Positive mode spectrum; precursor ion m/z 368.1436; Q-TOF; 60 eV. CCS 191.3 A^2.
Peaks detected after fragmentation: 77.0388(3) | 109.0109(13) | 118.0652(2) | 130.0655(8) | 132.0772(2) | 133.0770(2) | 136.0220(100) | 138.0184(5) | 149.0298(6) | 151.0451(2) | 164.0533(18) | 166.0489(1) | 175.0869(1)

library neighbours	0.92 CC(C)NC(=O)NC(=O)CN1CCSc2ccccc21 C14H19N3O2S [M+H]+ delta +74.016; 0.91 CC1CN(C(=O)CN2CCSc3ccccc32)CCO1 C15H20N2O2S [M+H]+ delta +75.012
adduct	[M+H]+
formula	C20H21N3O2S
fragments	164.0533 C9H10NS+; 149.0298 C8H7NS+; 136.0220 C7H6NS+; 130.0655 C9H8N+; 109.0109 C6H5S+
diagnostic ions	77.0388 = phenyl
smiles	CC(=O)N1CCc2cc(NC(=O)CN3CCSc4ccccc43)ccc21
